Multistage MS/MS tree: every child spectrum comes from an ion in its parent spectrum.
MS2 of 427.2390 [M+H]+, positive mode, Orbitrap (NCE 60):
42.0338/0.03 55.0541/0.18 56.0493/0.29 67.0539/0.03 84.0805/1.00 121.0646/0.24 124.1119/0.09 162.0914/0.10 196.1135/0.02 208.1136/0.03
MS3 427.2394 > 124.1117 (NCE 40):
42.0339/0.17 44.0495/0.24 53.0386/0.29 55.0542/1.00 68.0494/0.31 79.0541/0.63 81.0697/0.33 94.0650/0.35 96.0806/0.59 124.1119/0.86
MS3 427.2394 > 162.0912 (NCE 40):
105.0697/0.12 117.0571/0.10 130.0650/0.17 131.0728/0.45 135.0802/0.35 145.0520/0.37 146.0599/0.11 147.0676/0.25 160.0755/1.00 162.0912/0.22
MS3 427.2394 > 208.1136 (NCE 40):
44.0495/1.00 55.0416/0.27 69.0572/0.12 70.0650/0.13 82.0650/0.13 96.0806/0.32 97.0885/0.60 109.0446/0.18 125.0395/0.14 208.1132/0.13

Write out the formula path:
C25H32FN2O3+ -(C17H18FNO3)-> C8H14N+
C25H32FN2O3+ -(C15H20FNO2)-> C10H12NO+
C25H32FN2O3+ -(C13H17NO2)-> C12H15FNO+
{"formula": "C25H31FN2O3", "smiles": "COc1cccc(CC(=O)N2CCC(N3CCC(Oc4ccccc4F)CC3)CC2)c1"}
